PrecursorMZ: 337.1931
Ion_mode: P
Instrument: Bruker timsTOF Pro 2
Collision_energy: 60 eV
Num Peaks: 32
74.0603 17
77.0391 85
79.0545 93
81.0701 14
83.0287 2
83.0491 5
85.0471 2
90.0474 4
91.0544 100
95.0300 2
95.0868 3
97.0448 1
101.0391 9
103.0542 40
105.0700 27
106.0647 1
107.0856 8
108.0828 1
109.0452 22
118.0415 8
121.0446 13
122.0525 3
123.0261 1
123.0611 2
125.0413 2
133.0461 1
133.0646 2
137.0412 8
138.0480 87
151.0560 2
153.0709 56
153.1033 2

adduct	[M+H]+
formula	C18H25FN2O3
fragments	153.0709 C9H10FO+; 138.0480 C8H7FO+; 91.0544 C7H7+; 79.0545 C6H7+; 77.0391 C6H5+
diagnostic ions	109.0452 = fluorobenzyl, 91.0544 = benzyl/tropylium, 77.0391 = phenyl
smiles	COc1cc(C(C)NC(=O)NC2CCOC(C3CC3)C2)ccc1F
